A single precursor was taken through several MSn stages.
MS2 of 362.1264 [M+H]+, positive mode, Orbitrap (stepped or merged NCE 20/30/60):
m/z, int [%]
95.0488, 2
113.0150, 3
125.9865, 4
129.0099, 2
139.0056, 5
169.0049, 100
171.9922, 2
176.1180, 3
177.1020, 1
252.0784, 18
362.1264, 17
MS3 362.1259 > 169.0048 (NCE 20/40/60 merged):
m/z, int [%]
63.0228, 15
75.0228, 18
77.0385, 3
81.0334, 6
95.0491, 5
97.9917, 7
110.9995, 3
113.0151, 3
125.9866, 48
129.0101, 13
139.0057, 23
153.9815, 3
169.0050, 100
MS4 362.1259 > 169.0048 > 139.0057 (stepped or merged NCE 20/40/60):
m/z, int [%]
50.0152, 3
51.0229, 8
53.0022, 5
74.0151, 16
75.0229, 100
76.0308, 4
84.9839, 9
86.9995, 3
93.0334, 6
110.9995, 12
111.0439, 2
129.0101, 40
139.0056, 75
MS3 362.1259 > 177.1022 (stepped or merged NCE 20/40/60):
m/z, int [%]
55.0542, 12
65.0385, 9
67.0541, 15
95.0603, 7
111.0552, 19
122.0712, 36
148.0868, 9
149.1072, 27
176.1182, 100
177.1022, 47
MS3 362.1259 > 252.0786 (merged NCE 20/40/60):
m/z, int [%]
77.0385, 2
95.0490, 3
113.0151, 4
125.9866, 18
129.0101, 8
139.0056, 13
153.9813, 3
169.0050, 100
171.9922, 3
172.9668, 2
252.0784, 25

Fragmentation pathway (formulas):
C18H21ClN3O3+ -(C10H15N3O)-> C8H6ClO2+
C18H21ClN3O3+ -(C8H8ClNO2)-> C10H13N2O+
C18H21ClN3O3+ -(C5H6N2O)-> C13H15ClNO2+
{"formula": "C18H20ClN3O3", "smiles": "COc1ccc(Cl)cc1C(=O)N1CCC(COc2ccc(C)nn2)C1", "name": "3-{[1-(5-chloro-2-methoxybenzoyl)pyrrolidin-3-yl]methoxy}-6-methylpyridazine"}
